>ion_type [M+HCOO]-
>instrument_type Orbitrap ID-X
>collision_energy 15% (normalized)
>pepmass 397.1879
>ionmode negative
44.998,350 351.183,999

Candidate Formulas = C20H24N4O2 (-0.6 ppm), C11H26FN8O2P (-1.0 ppm), C15H27F3N4S (-3.3 ppm), C17H30F2O3S (+3.8 ppm), C17H25FN4O3 (-3.9 ppm); 19 CHNOPSFCl formulas within 5 ppm
Formula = C20H24N4O2
Precursor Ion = C21H25N4O4-
Fragments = 351.183 C20H23N4O2-
Groups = amide; benzene ring; pyrazole
Name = 3-cyclohexaneamido-N-{4H,5H,6H-pyrrolo[1,2-b]pyrazol-2-yl}benzamide
Smiles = O=C(Nc1cc2n(n1)CCC2)c1cccc(NC(=O)C2CCCCC2)c1
